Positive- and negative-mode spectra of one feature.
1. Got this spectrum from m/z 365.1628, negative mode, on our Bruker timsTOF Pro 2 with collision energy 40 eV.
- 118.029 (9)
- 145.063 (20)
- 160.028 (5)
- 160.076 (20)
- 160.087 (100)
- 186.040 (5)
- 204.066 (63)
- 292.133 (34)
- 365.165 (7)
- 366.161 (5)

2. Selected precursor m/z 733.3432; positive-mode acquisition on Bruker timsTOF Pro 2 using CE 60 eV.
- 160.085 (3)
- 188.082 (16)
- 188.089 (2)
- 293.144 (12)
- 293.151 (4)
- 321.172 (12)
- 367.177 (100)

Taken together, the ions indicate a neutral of 366.1701 from 365.1628 as [M-H]-, 366.1680 from 733.3432 as [2M+H]+.
Assigned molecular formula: C20H22N4O3. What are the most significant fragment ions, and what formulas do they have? from the [M-H]- precursor, 204.066 C11H10NO3-, 160.087 C9H10N3-, 160.076 C10H10NO-, 118.029 C7H4NO-. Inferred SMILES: c1cc(NC(=O)c2cc(C)nc3c2c(C)nn3C)ccc1CC(C)C(=O)O. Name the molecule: 2-methyl-3-(4-{1,3,6-trimethyl-1H-pyrazolo[3,4-b]pyridine-4-amido}phenyl)propanoic acid.
